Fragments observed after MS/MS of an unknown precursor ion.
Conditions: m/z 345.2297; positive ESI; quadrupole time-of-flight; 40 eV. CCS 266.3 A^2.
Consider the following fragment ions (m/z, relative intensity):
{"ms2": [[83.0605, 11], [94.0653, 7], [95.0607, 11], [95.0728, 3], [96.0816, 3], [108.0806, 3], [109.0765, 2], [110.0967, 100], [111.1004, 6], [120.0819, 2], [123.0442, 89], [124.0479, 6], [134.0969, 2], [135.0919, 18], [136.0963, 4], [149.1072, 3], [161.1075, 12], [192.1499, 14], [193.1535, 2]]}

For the [M+H]+ case the neutral comes to 345.2297 - 1.0073 = 344.2224 Da.
Filtering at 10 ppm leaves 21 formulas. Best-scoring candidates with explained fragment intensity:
C16H29FN4O3 +0.2 ppm, 91%
C19H28N4O2 +3.5 ppm, 95%
C16H32N4O2S -6.3 ppm, 91%
C19H28N4O2 was retained as the molecular formula: +3.5 ppm, RDBE 8, best fragment agreement.
Major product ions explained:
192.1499 C11H18N3+, loss of C8H11NO2
161.1075 C10H13N2+, loss of C9H16N2O2
135.0919 C8H11N2+, loss of C11H18N2O2
123.0442 C7H7O2+, loss of C12H22N4
110.0967 C7H12N+, loss of C12H17N3O2
Spectrum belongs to N,2,4-trimethyl-N-{[(2R,3S)-1-methyl-2-(1-methyl-1H-imidazol-5-yl)piperidin-3-yl]methyl}furan-3-carboxamide (C19H28N4O2); structure given as n1cc(C2C(CN(C)C(=O)c3c(C)coc3C)CCCN2C)n(C)c1.
